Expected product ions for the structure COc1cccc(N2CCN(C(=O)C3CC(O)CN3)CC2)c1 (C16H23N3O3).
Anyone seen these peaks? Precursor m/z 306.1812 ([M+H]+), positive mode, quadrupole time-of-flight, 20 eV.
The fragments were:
# m/e|rel. int.
68.0498|4.1
86.0605|56.8
179.0736|5.4
193.1345|100.0
288.1710|5.8
306.1818|84.1
